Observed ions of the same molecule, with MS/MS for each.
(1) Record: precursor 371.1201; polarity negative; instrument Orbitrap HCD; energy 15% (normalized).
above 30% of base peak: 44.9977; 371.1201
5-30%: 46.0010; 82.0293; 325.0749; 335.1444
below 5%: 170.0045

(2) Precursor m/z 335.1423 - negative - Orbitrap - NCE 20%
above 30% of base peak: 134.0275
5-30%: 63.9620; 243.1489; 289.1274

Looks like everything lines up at 336.1507 from 371.1201 as [M+Cl]-; 336.1496 from 335.1423 as [M-H]- neutral.
{"formula": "C17H24N2O3S", "fragments": "from the [M+Cl]- precursor, 335.1444 C17H23N2O3S-, 82.0293 C4H4NO-", "smiles": "O=C(NC(c1ccccc1)C1CCCC1)N1CCS(=O)(=O)CC1"}
